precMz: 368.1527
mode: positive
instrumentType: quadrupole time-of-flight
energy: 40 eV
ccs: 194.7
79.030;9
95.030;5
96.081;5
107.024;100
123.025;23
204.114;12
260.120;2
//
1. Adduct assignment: [M+H]+
2. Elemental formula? C19H18FN5O2
3. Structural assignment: O=C(c1cncnc1)N1CCCCCC1c1noc(-c2ccc(F)cc2)n1
